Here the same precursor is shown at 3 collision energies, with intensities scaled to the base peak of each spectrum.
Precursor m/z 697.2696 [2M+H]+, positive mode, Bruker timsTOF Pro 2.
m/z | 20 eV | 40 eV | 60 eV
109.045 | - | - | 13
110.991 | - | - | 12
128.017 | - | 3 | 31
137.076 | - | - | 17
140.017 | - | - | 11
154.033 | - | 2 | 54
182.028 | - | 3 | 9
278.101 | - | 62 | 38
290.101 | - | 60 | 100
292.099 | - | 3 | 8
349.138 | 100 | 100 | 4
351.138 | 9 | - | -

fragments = 290.101 C16H17FNOS+; 278.101 C15H17FNOS+; 140.017 C6H6NOS+; 137.076 C9H10F+; 109.045 C7H6F+
formula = C18H21FN2O2S
smiles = CC(=O)NCc1ccc(C(=O)NCC(C)(C)c2ccc(F)cc2)s1
name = 5-(acetamidomethyl)-N-[2-(4-fluorophenyl)-2-methylpropyl]thiophene-2-carboxamide
